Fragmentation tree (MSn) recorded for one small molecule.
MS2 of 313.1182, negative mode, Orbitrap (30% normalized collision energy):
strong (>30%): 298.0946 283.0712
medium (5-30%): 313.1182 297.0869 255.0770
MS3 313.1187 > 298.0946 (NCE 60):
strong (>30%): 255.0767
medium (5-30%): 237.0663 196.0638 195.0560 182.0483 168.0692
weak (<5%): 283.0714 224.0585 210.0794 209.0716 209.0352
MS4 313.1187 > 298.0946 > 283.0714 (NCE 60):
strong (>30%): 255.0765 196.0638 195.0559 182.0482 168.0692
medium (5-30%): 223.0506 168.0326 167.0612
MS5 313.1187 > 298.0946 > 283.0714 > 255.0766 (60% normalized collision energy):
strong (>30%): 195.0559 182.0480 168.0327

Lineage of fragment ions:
C17H17N2O4- -(CH3)-> C16H14N2O4- -(CH3)-> C15H11N2O4- -(CO)-> C14H11N2O3-
By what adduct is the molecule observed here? [M-H]-. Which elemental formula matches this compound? C17H18N2O4. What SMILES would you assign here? O=C(OC)c1ncc2[nH]c3cc(OC)c(OC)cc3c2c1CC. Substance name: DMCM.
